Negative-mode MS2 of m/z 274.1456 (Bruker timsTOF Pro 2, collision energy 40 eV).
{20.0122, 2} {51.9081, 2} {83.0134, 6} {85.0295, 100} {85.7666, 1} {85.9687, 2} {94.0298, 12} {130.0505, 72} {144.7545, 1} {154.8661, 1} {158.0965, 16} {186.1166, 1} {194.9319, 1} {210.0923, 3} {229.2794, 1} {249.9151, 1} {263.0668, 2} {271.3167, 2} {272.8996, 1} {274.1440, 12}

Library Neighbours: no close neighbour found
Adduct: [M-H]-
Candidate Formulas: C9H21N7OS (+0.2 ppm), C16H21NO3 (+2.7 ppm), C14H23F2NS (+3.4 ppm), C10H22N5O2P (+6.4 ppm), C9H18FN7O2 (+8.3 ppm); 10 CHNOPSFCl formulas within 10 ppm
Formula: C16H21NO3
Groups: amide; alcohol; benzene ring
Smiles: Cc1ccc2c(c1)C(NC(=O)C1(O)CCOC1)CCC2
